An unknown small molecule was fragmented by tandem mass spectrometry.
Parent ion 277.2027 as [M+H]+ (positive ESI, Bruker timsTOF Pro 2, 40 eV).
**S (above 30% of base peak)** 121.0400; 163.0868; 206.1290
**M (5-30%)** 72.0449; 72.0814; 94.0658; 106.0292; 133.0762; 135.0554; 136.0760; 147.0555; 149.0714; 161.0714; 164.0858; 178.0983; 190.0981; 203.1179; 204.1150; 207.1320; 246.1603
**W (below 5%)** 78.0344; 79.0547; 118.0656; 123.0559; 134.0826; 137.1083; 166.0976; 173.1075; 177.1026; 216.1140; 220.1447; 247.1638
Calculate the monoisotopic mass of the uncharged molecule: 276.1950. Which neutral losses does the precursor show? CH5N (methylamine) to 246.1603. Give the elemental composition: C15H24N4O. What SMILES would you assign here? CC1CN(c2ccc(C(=O)N(C)C)cn2)CC(C)N1C. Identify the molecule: N,N-dimethyl-6-[(3R,5S)-3,4,5-trimethylpiperazin-1-yl]pyridine-3-carboxamide.
